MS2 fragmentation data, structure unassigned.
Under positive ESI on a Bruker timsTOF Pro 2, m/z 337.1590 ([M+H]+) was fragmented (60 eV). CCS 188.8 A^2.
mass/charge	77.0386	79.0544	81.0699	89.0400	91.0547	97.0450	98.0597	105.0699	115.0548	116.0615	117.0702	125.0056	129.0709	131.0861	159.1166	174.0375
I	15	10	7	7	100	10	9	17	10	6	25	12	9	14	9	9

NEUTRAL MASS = 336.1508
FRAGMENTS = 117.0702 C9H9+, 105.0699 C8H9+, 91.0547 C7H7+
FORMULA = C17H24N2O3S
SMILES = c1(C2CCCCC2)ccc(S(=O)(=O)N2CCNC(=O)CC2)cc1
